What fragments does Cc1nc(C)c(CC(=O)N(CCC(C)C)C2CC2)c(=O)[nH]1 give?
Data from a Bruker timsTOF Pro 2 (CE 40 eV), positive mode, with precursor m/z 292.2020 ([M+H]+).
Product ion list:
strong (>30%): 96.045 165.066 137.071
medium (5-30%): 128.144
CCS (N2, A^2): 172.5
